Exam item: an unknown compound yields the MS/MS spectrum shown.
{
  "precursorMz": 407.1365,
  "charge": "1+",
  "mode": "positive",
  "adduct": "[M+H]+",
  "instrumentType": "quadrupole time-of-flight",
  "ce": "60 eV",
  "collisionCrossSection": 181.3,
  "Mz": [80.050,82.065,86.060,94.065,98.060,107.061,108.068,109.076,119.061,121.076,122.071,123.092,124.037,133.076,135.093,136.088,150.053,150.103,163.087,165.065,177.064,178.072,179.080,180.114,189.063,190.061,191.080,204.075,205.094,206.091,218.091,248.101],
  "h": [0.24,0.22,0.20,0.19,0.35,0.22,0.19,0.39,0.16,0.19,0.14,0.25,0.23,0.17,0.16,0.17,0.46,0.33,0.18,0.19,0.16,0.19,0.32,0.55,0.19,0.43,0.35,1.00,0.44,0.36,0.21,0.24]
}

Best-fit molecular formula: C16H21F3N4O3S
What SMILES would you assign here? Cc1nn(CC(F)(F)F)c(C)c1C1COCCN1S(=O)(=O)CC1(C#N)CC1
